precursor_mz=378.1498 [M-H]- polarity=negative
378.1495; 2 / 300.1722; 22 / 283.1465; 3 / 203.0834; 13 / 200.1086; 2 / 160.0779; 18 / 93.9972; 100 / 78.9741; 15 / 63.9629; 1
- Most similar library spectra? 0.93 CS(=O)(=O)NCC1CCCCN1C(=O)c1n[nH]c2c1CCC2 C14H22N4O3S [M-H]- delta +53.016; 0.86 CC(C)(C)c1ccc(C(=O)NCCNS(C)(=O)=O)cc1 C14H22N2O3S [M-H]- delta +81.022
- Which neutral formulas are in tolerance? C18H25N3O4S (+1.3 ppm), C16H22FN7OS (-5.2 ppm), C10H21F4N7O4 (-5.4 ppm), C10H26FN5O7S (+8.9 ppm); 86 CHNOPSFCl formulas within 10 ppm
- Based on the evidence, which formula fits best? C18H25N3O4S
- Ring/double-bond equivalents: 8
- Annotated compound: N1-cyclopropyl-N4-(2-methanesulfonamidocyclohexyl)benzene-1,4-dicarboxamide
- Elucidated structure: CS(=O)(=O)NC1CCCCC1NC(=O)c1ccc(C(=O)NC2CC2)cc1
- Instrument: Bruker timsTOF Pro 2
- Which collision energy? 40 eV
- CCS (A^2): 200.1
